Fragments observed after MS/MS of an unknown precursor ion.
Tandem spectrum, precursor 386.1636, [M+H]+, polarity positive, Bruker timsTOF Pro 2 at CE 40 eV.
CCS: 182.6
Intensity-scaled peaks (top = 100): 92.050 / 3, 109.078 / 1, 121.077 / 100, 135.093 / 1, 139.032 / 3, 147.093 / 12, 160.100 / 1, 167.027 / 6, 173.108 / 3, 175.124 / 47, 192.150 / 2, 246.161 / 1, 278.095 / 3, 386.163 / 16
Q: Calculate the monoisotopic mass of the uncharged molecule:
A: 385.1557
Q: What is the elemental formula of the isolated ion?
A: C21H25ClN3O2+
Q: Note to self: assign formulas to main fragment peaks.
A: 175.124 C11H15N2+; 167.027 C9H8ClO+; 121.077 C7H9N2+
Q: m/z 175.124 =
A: C11H15N2+
Q: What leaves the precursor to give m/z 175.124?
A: C10H10ClNO2
Q: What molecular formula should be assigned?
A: C21H24ClN3O2
Q: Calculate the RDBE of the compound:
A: 11
Q: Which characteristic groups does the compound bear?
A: amide, benzene ring, pyridine, piperidine, aryl chloride
Q: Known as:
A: 6-chloro-N-[1-(5-methylpyridin-2-yl)piperidin-4-yl]-3,4-dihydro-2H-1-benzopyran-3-carboxamide
Q: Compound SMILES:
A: Cc1ccc(N2CCC(NC(=O)C3COc4ccc(Cl)cc4C3)CC2)nc1
